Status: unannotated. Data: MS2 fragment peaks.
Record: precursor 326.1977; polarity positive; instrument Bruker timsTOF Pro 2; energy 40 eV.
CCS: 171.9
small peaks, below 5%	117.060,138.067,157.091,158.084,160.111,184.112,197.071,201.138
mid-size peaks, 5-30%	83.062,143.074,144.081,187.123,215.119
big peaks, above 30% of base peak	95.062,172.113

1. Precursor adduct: [M+H]+
2. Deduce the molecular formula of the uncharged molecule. C18H23N5O
3. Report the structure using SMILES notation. CCc1cccc2c(CCNC(=O)NCc3cnn(C)c3)c[nH]c12
